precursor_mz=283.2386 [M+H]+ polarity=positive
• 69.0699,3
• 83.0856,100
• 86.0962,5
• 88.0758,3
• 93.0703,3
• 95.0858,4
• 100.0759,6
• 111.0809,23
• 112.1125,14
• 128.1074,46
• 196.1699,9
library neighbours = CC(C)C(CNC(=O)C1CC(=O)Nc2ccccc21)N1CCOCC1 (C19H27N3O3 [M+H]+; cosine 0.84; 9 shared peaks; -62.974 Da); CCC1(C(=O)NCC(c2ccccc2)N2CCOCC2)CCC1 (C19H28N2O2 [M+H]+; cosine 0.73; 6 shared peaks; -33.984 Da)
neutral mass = 282.2307
formula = C16H30N2O2
diagnostic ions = 100.0759 = methylene-morpholinium
smiles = CC(C)C(CNC(=O)C1CCCCC1)N1CCOCC1
instrument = Bruker timsTOF Pro 2
collision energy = 40 eV
ccs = 172.3
